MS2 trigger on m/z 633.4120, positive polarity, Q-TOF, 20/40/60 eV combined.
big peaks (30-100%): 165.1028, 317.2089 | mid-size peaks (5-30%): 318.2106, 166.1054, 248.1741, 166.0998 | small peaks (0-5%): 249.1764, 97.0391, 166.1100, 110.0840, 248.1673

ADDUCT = [2M+H]+
FORMULA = C16H24N6O
PRECURSOR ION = C32H49N12O2+
FRAGMENTS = 317.2089 C16H25N6O+; 248.1741 C14H22N3O+; 165.1028 C9H13N2O+
SMILES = CC(C)(C)c1nn(C)cc1C(=O)N1CCCC(n2ccnn2)C1
